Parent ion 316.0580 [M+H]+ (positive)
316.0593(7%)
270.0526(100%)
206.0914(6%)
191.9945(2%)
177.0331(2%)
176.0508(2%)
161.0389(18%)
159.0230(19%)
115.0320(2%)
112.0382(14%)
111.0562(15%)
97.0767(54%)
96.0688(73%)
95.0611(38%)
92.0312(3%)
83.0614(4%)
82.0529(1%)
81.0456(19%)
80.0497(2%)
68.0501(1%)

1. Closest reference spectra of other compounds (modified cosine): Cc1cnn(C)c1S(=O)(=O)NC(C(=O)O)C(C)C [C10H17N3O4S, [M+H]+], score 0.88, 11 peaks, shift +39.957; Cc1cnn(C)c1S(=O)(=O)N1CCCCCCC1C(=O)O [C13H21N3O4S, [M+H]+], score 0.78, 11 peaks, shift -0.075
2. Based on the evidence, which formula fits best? C9H12F3N3O4S
3. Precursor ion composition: C9H13F3N3O4S+
4. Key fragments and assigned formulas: 270.0526 C8H11F3N3O2S+, 97.0767 C5H9N2+, 96.0688 C5H8N2+
5. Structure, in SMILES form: O=S(=O)(NC(CC(F)(F)F)C(=O)O)c1c(C)cnn1C
6. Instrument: Bruker timsTOF Pro 2
7. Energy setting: 40 eV
8. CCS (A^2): 158.7
